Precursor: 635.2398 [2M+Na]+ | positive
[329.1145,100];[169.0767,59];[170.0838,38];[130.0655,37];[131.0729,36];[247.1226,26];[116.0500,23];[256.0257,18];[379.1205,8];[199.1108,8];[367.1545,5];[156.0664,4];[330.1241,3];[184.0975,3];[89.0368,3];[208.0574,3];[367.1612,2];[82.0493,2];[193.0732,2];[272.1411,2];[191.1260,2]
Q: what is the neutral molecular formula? C12H22N2O5S. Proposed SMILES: O=C(O)C1(C)CCN(C(=O)CS(=O)(=O)N(CC)CC)C1. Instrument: Bruker timsTOF Pro 2. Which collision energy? 60 eV. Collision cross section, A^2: 232.5.
